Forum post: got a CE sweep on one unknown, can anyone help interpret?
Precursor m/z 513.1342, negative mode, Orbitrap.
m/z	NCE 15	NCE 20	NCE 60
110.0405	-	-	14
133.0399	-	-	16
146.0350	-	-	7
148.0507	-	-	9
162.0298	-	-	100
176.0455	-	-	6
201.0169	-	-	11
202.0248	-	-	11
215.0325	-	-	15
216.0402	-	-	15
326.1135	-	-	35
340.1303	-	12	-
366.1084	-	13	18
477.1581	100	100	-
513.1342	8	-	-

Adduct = [M+Cl]-
Formula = C25H23FN4O5
Smiles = COc1ccc(CCn2c(=O)c3ncccc3n(CC(=O)Nc3ccc(F)cc3)c2=O)cc1OC
